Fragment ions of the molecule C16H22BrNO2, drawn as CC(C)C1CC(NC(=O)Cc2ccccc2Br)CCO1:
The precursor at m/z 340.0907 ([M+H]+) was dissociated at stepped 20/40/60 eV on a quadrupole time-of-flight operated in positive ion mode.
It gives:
INTERMEDIATE (5-30%): m/z 81.071, 90.047, 144.139, 322.081
DOMINANT (>30%): m/z 109.102, 168.965, 213.986, 340.091
